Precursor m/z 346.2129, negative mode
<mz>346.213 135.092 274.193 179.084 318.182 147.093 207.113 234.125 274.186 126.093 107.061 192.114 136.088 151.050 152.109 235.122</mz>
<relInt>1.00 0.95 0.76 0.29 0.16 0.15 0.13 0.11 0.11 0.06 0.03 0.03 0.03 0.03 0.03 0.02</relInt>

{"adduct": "[M-H]-", "neutral_mass": "347.2209", "formula": "C19H29N3O3", "groups": "ester, amide, piperidine, imidazole", "smiles": "CCOC(=O)c1[nH]c(C2CCN(C(=O)C(C)(C)C3CC3)CC2)nc1C", "instrument": "Bruker timsTOF Pro 2", "collision_energy": "40 eV", "ccs": "205.8"}
